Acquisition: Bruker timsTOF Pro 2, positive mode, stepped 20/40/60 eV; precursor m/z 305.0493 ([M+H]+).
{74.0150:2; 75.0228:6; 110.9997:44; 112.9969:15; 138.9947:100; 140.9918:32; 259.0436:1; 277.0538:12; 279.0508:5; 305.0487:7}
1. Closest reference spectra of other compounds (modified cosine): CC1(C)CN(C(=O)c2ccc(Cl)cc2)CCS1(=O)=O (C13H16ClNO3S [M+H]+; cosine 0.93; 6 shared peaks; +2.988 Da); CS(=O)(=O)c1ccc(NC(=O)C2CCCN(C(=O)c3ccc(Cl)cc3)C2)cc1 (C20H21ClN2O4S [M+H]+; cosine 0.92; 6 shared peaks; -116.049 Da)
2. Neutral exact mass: 304.0415
3. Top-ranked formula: C15H10ClFN2O2
4. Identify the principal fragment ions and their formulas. 277.0538 C14H11ClFN2O+, 138.9947 C7H4ClO+, 110.9997 C6H4Cl+, 75.0228 C6H3+
5. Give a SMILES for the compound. c1cc(Cl)ccc1C(=O)N1CC(=O)Nc2c(F)cccc21
